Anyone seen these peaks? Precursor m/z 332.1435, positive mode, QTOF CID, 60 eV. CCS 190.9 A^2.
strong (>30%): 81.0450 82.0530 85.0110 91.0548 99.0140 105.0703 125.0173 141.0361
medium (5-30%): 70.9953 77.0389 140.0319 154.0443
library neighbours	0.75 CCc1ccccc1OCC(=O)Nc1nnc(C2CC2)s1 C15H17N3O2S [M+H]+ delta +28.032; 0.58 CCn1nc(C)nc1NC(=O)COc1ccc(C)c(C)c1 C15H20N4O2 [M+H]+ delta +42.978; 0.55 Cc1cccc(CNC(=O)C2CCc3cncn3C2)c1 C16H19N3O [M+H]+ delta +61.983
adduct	[M+H]+
candidate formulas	C12H24F3N3S2 (-0.5 ppm), C17H18F5N (+0.9 ppm), C17H21N3O2S (+2.3 ppm), C22H18FNO (-3.1 ppm), C12H21F4N3OS (+6.3 ppm); 55 CHNOPSFCl formulas within 10 ppm
formula	C17H21N3O2S
smiles	C(Oc1cc(C)ccc1C(C)C)C(=O)Nc1nnc(C2CC2)s1
name	N-(5-cyclopropyl-1,3,4-thiadiazol-2-yl)-2-[5-methyl-2-(propan-2-yl)phenoxy]acetamide
